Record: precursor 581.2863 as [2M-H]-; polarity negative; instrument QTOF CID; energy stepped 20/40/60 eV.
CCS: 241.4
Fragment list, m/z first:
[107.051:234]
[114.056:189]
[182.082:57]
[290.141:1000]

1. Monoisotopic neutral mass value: 291.1471
2. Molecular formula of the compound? C16H21NO4
3. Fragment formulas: 290.141 C16H20NO4-, 114.056 C5H8NO2-, 107.051 C7H7O-
4. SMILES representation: Cc1ccccc1OCCCC(=O)N1CCC(C(=O)O)C1
